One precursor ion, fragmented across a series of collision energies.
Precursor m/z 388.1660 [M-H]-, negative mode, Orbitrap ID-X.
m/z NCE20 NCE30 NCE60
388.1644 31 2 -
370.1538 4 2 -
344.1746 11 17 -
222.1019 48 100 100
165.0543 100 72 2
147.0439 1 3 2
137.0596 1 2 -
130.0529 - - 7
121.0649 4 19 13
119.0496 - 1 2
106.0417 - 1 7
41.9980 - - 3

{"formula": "C23H23N3O3", "smiles": "CC1=CCC(C(=O)O)C(C(=O)Nc2ccc(-c3cn4cccc(C)c4n3)cc2)C1"}
